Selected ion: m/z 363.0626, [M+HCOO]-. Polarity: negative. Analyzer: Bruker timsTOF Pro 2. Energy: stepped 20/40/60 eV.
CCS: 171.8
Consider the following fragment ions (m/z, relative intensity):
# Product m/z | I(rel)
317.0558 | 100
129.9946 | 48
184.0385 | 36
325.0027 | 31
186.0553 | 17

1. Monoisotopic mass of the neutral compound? 318.0650
2. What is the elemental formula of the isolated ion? C14H14F3N2O4S-
3. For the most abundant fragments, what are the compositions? 317.0558 C13H12F3N2O2S-, 184.0385 C9H5F3N-
4. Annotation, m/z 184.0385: C9H5F3N-
5. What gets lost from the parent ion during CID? CH2O2 (formic acid from the adduct) to 317.0558
6. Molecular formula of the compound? C13H13F3N2O2S
7. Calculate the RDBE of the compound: 7
8. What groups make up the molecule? aniline nitrogen, nitrile, sulfonamide, benzene ring, trifluoromethyl
9. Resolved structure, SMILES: c12c(cccc1C(F)(F)F)N(S(=O)(=O)CCCC#N)CC2
10. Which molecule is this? 4-{[4-(trifluoromethyl)-2,3-dihydro-1H-indol-1-yl]sulfonyl}butanenitrile
